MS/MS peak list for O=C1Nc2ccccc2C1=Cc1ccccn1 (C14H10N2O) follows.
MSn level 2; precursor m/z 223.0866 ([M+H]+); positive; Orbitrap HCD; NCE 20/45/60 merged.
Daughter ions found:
78.034:7 C5H4N+
96.044:23
117.057:5 C8H7N+
167.073:4
168.081:6
169.065:3
178.065:3 C13H8N+
180.081:2 C13H10N+
194.084:3 C13H10N2+
195.092:31 C13H11N2+
205.076:52 C14H9N2+
223.087:100 C14H11N2O+
